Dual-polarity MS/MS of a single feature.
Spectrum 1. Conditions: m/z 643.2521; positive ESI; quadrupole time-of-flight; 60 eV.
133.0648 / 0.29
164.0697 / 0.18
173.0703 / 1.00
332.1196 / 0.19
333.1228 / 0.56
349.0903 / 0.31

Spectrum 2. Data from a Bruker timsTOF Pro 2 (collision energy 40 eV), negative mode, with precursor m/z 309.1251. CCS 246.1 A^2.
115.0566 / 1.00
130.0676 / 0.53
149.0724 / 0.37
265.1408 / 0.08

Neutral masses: 310.1314 from 643.2521 as [2M+Na]+, 310.1324 from 309.1251 as [M-H]-.
Q: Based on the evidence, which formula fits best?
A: C18H18N2O3
Q: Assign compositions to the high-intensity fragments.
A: from the [2M+Na]+ precursor, 173.0703 C10H9N2O+, 164.0697 C9H10NO2+, 133.0648 C9H9O+
Q: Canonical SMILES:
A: C(C)c1ccnc(C(=O)NC2CC(C(=O)O)c3ccccc32)c1
